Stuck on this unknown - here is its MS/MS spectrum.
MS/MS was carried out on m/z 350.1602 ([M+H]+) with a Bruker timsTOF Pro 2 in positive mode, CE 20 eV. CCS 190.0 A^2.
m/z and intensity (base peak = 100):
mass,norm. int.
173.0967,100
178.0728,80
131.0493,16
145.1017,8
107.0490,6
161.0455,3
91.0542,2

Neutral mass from [M+H]+: 350.1602 - 1.0073 = 349.1529 Da.
Of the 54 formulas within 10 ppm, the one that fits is C19H19N5O2 (-2.7 ppm, RDBE 13).
Product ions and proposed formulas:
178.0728 C7H8N5O+, loss of C12H12O
173.0967 C12H13O+, loss of C7H7N5O
161.0455 C7H5N4O+, loss of C12H15NO
145.1017 C11H13+, loss of C8H7N5O2
131.0493 C9H7O+, loss of C10H13N5O
107.0490 C7H7O+, loss of C12H13N5O
This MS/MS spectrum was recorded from Cc1ccnc2nc(C(=O)NC3CC4(CCC4)Oc4ccccc43)nn12, which has the formula C19H19N5O2.
